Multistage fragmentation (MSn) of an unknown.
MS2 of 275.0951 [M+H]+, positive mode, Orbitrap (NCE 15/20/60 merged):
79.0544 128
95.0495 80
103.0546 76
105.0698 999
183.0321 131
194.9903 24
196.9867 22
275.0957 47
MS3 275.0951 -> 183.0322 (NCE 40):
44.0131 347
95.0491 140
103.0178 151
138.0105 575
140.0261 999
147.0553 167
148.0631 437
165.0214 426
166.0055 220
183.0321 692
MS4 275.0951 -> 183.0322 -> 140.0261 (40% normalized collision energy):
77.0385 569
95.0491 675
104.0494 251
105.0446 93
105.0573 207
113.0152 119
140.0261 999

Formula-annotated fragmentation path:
C15H16ClN2O+ -(C7H8)-> C8H8ClN2O+ -(CHNO)-> C7H7ClN+
Which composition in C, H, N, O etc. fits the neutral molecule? C15H15ClN2O. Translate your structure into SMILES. Cc1ccccc1CNc1cc(C(N)=O)ccc1Cl.
